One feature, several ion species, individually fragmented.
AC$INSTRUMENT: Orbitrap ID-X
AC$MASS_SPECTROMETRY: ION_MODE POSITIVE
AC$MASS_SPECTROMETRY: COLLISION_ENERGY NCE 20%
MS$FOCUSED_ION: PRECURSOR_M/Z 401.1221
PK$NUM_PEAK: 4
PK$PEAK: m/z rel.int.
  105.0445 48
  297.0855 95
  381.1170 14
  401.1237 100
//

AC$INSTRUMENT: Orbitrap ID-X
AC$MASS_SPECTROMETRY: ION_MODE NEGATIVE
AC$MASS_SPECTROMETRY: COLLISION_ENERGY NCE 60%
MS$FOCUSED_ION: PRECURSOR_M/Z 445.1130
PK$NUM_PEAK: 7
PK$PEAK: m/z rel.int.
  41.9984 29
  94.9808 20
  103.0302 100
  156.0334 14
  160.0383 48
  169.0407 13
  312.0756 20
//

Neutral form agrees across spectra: 400.1148 from 401.1221 as [M+H]+, 400.1148 from 445.1130 as [M+HCOO]-.
Give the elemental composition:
C20H15F3N4O2
Determine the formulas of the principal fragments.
from the [M+HCOO]- precursor, 312.0756 C17H9F3N3-, 160.0383 C7H5F3N-, 103.0302 C6H3N2-, 41.9984 CNO-
Likely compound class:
Benzene and substituted derivatives / Trifluoromethylbenzenes
Q: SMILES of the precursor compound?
CC(=O)C1=C(C)N(c2cccc(C(F)(F)F)c2)C(=O)NC1c1ccc(C#N)nc1
